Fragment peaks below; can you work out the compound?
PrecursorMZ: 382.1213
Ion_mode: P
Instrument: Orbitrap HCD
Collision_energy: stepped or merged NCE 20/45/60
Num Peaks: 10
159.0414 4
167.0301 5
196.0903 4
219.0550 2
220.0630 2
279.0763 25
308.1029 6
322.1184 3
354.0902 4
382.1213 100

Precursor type [M+H]+; M(neutral) = 382.1213 - 1.0073 = 381.1140 Da.
Elemental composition C20H19N3O3S (-1.8 ppm, RDBE 13), picked from 66 formulas within 5 ppm.
Identify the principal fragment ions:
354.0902 C18H16N3O3S+, loss of ethylene (C2H4)
322.1184 C18H16N3O3+, loss of C2H4S
308.1029 C17H14N3O3+, loss of C3H6S
279.0763 C16H11N2O3+, loss of C4H9NS
Solution: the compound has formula C20H19N3O3S and SMILES COC(=O)c1ccc2c(=O)n(-c3ccccc3)c(N3CCSCC3)nc2c1.
